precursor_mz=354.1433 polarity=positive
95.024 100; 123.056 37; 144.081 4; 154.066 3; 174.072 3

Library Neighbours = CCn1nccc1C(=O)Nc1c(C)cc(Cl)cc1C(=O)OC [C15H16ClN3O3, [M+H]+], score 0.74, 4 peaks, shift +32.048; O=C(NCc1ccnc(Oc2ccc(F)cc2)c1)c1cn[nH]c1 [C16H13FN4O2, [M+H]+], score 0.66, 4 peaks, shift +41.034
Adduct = [M+H]+
Neutral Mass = 353.1351
Candidate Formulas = C14H28ClN3OS2 (-0.6 ppm), C19H22ClF2NO (+0.6 ppm), C17H18F3N3O2 (+2.6 ppm), C16H23ClF3NO2 (-2.6 ppm), C15H29ClNO2PS (+4.3 ppm); 66 CHNOPSFCl formulas within 10 ppm
Formula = C17H18F3N3O2
Fragments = 144.081 C10H10N+, 123.056 C6H7N2O+, 95.024 C4H3N2O+
Smiles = CCn1cc(C(=O)N2CC(O)CC2c2ccccc2C(F)(F)F)cn1
Instrument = Bruker timsTOF Pro 2
Collision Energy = 60 eV
Ccs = 175.8
